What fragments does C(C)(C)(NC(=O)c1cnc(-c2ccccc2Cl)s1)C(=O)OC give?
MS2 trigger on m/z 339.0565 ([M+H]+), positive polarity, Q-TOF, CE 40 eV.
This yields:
195.9990 100
279.0360 50
238.0099 6
142.0328 5
154.9724 4
221.9777 4
236.0266 3
138.0108 3
239.0065 3
Collision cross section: 179.9
